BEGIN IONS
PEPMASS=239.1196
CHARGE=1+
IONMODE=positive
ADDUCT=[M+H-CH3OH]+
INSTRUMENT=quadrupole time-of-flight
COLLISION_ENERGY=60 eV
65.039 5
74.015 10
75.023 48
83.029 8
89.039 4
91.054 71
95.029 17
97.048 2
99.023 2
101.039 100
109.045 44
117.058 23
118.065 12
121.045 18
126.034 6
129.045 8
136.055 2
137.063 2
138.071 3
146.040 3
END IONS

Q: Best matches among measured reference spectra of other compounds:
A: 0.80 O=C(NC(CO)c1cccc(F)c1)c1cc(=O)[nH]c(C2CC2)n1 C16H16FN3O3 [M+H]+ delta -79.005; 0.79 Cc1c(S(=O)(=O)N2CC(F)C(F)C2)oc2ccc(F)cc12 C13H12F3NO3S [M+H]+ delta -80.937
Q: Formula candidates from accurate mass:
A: C13H19FN2O3 (+2.1 ppm), C10H24Cl2N4 (+2.7 ppm), C9H18N8S (+3.8 ppm), C21H18 (-8.6 ppm), C11H19ClN6 (+9.5 ppm); 20 CHNOPSFCl formulas within 10 ppm
Q: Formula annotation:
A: C13H19FN2O3
Q: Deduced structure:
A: COC(CNC(=O)NC(C)CO)c1ccc(F)cc1
Q: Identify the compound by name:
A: 1-[2-(4-fluorophenyl)-2-methoxyethyl]-3-(1-hydroxypropan-2-yl)urea
